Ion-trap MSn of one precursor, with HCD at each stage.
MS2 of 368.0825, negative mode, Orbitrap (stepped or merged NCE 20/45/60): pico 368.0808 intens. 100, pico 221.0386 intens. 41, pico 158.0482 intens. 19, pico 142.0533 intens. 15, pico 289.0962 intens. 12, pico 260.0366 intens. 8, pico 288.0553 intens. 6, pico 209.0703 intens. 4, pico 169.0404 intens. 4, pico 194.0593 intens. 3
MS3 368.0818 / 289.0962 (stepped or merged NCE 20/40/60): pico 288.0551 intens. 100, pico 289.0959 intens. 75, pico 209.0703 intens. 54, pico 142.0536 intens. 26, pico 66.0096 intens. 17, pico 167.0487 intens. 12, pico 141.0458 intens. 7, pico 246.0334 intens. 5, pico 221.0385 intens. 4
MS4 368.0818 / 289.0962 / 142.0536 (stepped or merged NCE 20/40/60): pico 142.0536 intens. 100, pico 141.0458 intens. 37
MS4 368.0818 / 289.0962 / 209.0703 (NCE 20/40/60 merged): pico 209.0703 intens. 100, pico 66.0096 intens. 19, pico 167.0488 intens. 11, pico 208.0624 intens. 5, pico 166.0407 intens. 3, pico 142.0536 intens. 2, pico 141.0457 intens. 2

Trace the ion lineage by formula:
C17H14N5O3S-, minus CH3O2S gives C16H11N5O-, minus C5H4O gives C11H7N5-
1. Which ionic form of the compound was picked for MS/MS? [M-H]-
2. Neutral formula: C17H15N5O3S
3. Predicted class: Organoheterocyclic compounds > Triazolopyrimidines
4. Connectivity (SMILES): CS(=O)(=O)c1ccc(-c2cnc(NCc3ccco3)n3cnnc23)cc1
